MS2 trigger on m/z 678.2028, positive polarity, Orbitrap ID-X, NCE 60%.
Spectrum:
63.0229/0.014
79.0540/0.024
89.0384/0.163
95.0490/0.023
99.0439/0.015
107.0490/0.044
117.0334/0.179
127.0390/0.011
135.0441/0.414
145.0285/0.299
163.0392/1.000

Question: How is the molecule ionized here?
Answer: [M+NH4]+
Question: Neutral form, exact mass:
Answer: 660.1690
Question: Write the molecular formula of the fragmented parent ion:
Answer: C31H36NO16+
Question: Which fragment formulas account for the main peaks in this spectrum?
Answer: 163.0392 C9H7O3+; 145.0285 C9H5O2+; 135.0441 C8H7O2+; 117.0334 C8H5O+; 89.0384 C7H5+
Question: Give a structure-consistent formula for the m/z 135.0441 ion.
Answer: C8H7O2+
Question: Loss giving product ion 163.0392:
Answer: C22H29NO13
Question: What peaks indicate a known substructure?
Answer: 163.0392 = caffeoyl acylium
Question: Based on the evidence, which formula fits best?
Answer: C31H32O16
Question: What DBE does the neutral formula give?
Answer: 16
Question: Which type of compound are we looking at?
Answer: Pentacarboxylic acids and derivatives
Question: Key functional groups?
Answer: carboxylic acid; ester; phenol; alcohol; benzene ring
Question: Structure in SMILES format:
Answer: c1(O)ccc(C=CC(=O)OC2CC(O)(C(=O)O)CC(OC(=O)C=Cc3ccc(O)c(O)c3)C2OC(=O)CC(C)(O)CC(=O)O)cc1O
Question: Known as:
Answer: 4-O-(4-Carboxy-3-hydroxy-3-methylbutanoyl)-3,5-di-O-caffeoylquinic acid
